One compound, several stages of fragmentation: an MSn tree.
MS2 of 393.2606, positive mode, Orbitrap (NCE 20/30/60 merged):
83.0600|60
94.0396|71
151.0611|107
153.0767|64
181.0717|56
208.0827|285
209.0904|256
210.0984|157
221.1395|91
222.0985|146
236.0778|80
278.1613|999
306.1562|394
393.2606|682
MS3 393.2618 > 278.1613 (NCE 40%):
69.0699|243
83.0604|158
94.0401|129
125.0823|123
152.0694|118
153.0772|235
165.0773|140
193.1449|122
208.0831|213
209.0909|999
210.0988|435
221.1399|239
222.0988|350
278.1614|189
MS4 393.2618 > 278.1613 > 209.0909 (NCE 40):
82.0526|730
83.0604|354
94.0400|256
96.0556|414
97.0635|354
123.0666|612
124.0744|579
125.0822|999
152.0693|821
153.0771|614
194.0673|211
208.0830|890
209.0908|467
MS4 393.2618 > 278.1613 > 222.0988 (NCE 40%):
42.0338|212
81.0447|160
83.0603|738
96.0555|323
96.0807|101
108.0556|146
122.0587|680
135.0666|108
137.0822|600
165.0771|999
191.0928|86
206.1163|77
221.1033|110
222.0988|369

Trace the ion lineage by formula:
C19H33N6O3+ -(C6H13NO)-> C13H20N5O2+ -(C5H9)-> C8H11N5O2+
C19H33N6O3+ -(C6H13NO)-> C13H20N5O2+ -(C4H8)-> C9H12N5O2+
Q: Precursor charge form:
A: [M+H]+
Q: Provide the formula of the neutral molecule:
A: C19H32N6O3
Q: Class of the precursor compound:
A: Purines and purine derivatives
Q: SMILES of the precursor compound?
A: CC(C)CCNC(=O)Cn1c(NCCC(C)C)nc2c1c(=O)n(C)c(=O)n2C
